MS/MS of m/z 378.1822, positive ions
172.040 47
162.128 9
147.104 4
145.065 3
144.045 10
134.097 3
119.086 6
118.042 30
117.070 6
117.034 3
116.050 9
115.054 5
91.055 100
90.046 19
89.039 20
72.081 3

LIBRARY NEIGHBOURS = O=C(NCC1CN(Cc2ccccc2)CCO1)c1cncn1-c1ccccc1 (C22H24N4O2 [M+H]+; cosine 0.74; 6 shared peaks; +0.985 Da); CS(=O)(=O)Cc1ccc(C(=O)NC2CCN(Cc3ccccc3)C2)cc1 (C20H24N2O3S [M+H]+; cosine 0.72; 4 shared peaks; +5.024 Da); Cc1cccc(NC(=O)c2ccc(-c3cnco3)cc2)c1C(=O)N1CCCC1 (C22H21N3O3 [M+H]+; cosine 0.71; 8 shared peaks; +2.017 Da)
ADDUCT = [M+H]+
FORMULA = C22H23N3O3
FRAGMENTS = 172.040 C10H6NO2+, 162.128 C11H16N+, 147.104 C10H13N+, 144.045 C9H6NO+, 116.050 C8H6N+, 91.055 C7H7+, 90.046 C7H6+, 89.039 C7H5+
DIAGNOSTIC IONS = 91.055 = benzyl/tropylium
SMILES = c1cc(C(=O)NCc2ccc(C(=O)N(CC)CC)cc2)ccc1-c1cnco1
INSTRUMENT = Bruker timsTOF Pro 2
COLLISION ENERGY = 60 eV
CCS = 205.3
